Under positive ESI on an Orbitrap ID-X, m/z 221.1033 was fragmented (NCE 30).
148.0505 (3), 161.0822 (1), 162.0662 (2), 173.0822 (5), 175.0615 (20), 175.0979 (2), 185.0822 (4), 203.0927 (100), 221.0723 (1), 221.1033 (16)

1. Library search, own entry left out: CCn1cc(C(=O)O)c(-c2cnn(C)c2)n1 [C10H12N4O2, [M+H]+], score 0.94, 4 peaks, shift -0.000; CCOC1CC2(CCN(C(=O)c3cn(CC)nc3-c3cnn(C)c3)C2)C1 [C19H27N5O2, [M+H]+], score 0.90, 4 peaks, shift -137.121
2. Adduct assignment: [M+H]+
3. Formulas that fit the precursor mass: C10H12N4O2 (0.0 ppm), C10H20OS2 (+2.1 ppm), C5H13ClN8 (+3.9 ppm)
4. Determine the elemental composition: C10H12N4O2
5. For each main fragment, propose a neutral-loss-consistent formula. 203.0927 C10H11N4O+, 175.0615 C8H7N4O+, 173.0822 C9H9N4+
6. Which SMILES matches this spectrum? CCn1cc(-c2nn(C)cc2C(=O)O)cn1
